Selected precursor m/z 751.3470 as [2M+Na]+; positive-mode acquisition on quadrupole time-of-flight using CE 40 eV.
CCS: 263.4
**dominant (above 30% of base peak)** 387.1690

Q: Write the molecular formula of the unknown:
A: C22H24N2O3
